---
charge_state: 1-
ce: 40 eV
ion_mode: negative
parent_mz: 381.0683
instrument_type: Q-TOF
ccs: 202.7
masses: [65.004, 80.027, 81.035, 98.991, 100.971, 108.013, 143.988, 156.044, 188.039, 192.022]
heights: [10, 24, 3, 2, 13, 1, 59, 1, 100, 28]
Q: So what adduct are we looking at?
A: [M-H]-
Q: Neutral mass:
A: 382.0754
Q: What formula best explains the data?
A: C17H19ClN2O4S
Q: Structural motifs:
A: amide; sulfonamide; benzene ring; furan; aryl chloride
Q: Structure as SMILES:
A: Cc1oc(C(=O)NC2CC2c2cccc(Cl)c2)cc1S(=O)(=O)N(C)C
Q: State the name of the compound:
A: N-[(1R,2S)-2-(3-chlorophenyl)cyclopropyl]-4-(dimethylsulfamoyl)-5-methylfuran-2-carboxamide
